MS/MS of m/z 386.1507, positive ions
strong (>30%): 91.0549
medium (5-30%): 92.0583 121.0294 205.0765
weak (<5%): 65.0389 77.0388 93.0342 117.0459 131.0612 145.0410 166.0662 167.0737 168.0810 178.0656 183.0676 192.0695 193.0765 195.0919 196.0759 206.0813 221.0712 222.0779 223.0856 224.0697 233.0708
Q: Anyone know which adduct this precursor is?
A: [M+H]+
Q: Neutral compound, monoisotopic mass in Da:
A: 385.1426
Q: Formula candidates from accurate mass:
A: C23H19N3O3 (+2.0 ppm), C22H24ClNO3 (-2.7 ppm), C13H26ClFN5O3P (-3.0 ppm), C15H20FN5O6 (+9.5 ppm); 106 CHNOPSFCl formulas within 10 ppm
Q: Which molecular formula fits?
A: C23H19N3O3
Q: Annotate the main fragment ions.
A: 205.0765 C14H9N2+; 196.0759 C13H10NO+; 121.0294 C7H5O2+; 91.0549 C7H7+; 65.0389 C5H5+
Q: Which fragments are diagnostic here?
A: 91.0549 = benzyl/tropylium; 77.0388 = phenyl
Q: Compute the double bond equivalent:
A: 16
Q: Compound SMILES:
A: O(CC(=O)Nc1ccccc1C#N)c1cccc(C(=O)NCc2ccccc2)c1
Q: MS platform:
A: Bruker timsTOF Pro 2
Q: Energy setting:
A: 60 eV
Q: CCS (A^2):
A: 196.4
